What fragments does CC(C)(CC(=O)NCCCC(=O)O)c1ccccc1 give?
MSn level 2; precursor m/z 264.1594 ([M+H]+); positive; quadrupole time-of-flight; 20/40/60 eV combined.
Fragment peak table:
strong: 86.060 [C4H8NO+], 91.054, 119.086 [C9H11+]
medium: 87.044 [C4H7O2+], 104.071 [C4H10NO2+], 264.160 [C15H22NO3+]
weak: 69.034 [C4H5O+], 77.039 [C6H5+], 79.054 [C6H7+], 161.097 [C11H13O+]
CCS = 160.1
